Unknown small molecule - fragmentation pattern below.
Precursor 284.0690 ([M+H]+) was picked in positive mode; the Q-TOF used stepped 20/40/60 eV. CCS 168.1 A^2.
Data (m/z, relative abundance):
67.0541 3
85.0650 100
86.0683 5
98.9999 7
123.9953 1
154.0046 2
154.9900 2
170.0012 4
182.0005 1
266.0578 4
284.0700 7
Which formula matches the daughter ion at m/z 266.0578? C13H13ClNO3+
What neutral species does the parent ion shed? H2O (water) to 266.0578
Best-fit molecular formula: C13H14ClNO4
Unsaturation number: 7
Structure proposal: O=C(O)c1cc(Cl)cc(NC(=O)C2CCCCO2)c1
Substance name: 3-chloro-5-(oxane-2-amido)benzoic acid
